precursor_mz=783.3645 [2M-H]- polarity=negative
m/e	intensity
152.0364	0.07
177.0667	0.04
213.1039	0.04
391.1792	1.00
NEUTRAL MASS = 392.1848
FORMULA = C22H24N4O3
SMILES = Cc1cc(=O)c(C(=O)N2CCOCC2c2c(C)nn(-c3ccccc3)c2C)c[nH]1
INSTRUMENT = Bruker timsTOF Pro 2
COLLISION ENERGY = stepped 20/40/60 eV
CCS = 266.9
